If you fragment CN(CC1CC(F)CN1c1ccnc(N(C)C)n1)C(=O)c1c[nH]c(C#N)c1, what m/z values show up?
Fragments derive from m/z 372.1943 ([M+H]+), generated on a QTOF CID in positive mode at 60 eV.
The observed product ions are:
Dominant at m/z 119.025 [C6H3N2O+]	122.072	189.115	203.130	223.136 [C11H16FN4+].
Intermediate at m/z 95.061	109.064.
